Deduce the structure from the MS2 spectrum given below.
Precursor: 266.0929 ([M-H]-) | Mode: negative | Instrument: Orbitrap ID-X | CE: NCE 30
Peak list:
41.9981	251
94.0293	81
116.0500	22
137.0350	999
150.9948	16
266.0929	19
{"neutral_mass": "267.1008", "precursor_ion": "C15H12N3O2-", "diagnostic_ions": "41.9981 = cyanate", "formula": "C15H13N3O2", "rdbe": "11", "groups": "amide, benzene ring, pyridine, indole", "smiles": "O=C(NCc1cc2ccccc2[nH]1)c1cc[nH]c(=O)c1"}
